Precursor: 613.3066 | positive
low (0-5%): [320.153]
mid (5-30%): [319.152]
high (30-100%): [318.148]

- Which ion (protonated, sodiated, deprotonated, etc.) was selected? [2M+Na]+
- If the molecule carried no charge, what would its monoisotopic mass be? 295.1584
- State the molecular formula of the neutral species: C16H22FNO3
- Which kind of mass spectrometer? Bruker timsTOF Pro 2
- Energy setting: 20/40/60 eV combined
- CCS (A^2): 248.8
